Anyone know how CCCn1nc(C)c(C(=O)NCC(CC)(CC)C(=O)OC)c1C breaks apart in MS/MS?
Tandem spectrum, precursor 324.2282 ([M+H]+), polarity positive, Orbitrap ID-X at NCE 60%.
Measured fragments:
55.0541	109	C4H7+
70.0649	43
83.0854	26	C6H11+
88.0391	24
95.0602	25	C5H7N2+
97.0758	252	C5H9N2+
105.0697	60	C8H9+
109.0759	24	C6H9N2+
123.0551	999	C6H7N2O+
133.0646	90
139.1228	47	C8H15N2+
152.0814	26	C7H10N3O+
165.1022	195	C9H13N2O+
